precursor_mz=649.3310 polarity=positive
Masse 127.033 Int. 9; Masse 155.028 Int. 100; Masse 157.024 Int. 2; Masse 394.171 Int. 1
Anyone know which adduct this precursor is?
[2M+H]+
Molecular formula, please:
C15H24N4O2S
Determine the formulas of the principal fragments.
155.028 C6H7N2OS+, 127.033 C5H7N2S+
Report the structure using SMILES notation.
CCNc1ncc(C(=O)NC2CCC(=O)NC2C(C)(C)C)s1
Which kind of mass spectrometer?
Bruker timsTOF Pro 2
Energy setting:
60 eV
Collision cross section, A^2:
261.4
